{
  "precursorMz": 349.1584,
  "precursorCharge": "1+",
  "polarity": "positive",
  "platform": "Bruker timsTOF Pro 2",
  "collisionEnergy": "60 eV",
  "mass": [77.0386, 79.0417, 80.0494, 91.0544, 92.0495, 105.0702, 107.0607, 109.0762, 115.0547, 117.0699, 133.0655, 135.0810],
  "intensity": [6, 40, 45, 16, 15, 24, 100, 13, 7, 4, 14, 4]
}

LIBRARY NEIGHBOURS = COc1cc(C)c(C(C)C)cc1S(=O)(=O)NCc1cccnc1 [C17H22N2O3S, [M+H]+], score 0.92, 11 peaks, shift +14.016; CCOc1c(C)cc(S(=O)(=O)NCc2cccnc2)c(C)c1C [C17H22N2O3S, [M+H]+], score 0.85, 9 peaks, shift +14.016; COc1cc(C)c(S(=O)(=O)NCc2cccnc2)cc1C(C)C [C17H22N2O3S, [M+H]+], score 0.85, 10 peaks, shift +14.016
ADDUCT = [M+H]+
CANDIDATE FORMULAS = C18H24N2O3S (+1.0 ppm), C17H29ClO3S (-4.2 ppm), C13H28ClF2N2O2P (-9.7 ppm), C14H25F4O3P (+9.7 ppm); 67 CHNOPSFCl formulas within 10 ppm
FORMULA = C18H24N2O3S
FRAGMENTS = 133.0655 C9H9O+; 109.0762 C6H9N2+; 107.0607 C6H7N2+; 105.0702 C8H9+; 92.0495 C6H6N+; 91.0544 C7H7+; 80.0494 C5H6N+; 79.0417 C5H5N+
SMILES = c1(CNS(=O)(=O)c2cc(C(C)C)c(C)cc2OCC)cccnc1
